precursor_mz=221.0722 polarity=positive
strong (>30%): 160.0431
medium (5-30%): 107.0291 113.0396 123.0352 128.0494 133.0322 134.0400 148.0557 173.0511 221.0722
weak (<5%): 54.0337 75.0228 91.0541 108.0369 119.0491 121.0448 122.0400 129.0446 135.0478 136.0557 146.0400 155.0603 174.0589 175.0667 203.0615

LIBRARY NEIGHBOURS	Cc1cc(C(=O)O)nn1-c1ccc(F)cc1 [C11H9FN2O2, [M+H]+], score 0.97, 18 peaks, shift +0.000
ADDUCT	[M+H]+
FORMULA	C11H9FN2O2
FRAGMENTS	203.0615 C11H8FN2O+; 174.0589 C10H7FN2+; 173.0511 C10H6FN2+; 160.0431 C9H5FN2+; 146.0400 C9H5FN+
NAME	1-(3-fluorophenyl)-5-methyl-1H-pyrazole-3-carboxylic acid
SMILES	Cc1cc(C(=O)O)nn1-c1cccc(F)c1
INSTRUMENT	Orbitrap ID-X
COLLISION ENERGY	60% (normalized)
